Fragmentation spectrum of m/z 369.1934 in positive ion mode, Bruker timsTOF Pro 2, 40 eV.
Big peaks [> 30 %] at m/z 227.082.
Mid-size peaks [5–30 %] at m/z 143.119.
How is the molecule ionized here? [M+H]+. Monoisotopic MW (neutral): 368.1848. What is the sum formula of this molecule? C20H24N4O3. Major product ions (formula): 227.082 C13H11N2O2+, 143.119 C7H15N2O+. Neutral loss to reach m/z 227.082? C7H14N2O. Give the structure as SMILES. Cc1ccc(Oc2ccc(NC(=O)N3CCN4CCOCC4C3)cn2)cc1.
